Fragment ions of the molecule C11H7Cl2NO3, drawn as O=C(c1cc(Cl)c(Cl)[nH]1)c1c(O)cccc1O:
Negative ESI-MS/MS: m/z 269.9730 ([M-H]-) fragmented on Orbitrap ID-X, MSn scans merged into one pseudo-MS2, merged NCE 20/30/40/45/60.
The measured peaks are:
strong (>30%): 91.019 109.029 133.957 269.972
medium (5-30%): 41.003 65.003 65.040 67.019 135.008 233.996
weak (<5%): 49.008 225.982
